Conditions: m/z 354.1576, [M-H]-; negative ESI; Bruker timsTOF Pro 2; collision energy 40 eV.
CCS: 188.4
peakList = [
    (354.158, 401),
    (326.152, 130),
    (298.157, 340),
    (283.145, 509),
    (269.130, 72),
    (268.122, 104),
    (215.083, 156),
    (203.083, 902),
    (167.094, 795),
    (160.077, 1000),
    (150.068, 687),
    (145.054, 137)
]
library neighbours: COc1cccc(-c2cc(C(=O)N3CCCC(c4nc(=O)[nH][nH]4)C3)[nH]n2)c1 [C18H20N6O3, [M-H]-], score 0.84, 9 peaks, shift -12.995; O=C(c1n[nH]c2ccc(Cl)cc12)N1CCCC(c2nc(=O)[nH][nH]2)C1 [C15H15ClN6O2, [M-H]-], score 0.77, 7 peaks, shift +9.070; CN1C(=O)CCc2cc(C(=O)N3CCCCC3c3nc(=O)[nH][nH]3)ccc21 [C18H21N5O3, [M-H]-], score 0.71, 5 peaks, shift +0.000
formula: C18H21N5O3
fragments: 203.083 C11H11N2O2-; 167.094 C7H11N4O-; 160.077 C10H10NO-
smiles: CC1(C)C(=O)Nc2ccc(C(=O)N3CCCCC3c3nc(=O)[nH][nH]3)cc21
name: 3,3-dimethyl-5-[2-(5-oxo-2,5-dihydro-1H-1,2,4-triazol-3-yl)piperidine-1-carbonyl]-2,3-dihydro-1H-indol-2-one
